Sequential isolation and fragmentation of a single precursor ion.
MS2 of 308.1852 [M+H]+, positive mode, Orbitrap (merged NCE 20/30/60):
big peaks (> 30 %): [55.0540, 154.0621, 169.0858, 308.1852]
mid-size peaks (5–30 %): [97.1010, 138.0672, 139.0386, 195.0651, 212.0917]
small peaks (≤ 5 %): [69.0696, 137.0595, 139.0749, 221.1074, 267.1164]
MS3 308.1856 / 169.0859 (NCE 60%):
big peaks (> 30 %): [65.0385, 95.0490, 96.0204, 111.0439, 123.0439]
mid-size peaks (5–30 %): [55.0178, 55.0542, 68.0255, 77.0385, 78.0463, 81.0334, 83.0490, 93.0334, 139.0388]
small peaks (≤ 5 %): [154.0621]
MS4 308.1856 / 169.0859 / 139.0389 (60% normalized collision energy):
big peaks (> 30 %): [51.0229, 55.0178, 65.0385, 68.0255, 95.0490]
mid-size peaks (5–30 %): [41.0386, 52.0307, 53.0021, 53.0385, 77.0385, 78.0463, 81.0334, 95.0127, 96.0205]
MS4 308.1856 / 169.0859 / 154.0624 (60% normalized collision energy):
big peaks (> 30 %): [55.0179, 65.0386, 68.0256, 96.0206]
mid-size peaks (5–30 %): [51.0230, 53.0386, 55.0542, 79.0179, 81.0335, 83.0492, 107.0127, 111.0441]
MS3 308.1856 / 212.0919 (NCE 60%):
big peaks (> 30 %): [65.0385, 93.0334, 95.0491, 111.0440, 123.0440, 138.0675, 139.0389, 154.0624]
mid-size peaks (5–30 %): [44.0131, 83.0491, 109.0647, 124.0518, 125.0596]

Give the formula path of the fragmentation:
C17H26NO4+, minus C8H13NO gives C9H13O3+, minus C2H6 gives C7H7O3+
C17H26NO4+, minus C8H13NO gives C9H13O3+, minus CH3 gives C8H10O3+
C17H26NO4+, minus C7H12 gives C10H14NO4+
1. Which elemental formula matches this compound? C17H25NO4
2. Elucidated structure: COc1cc(C(=O)NC2CCC(C)CC2)cc(OC)c1OC
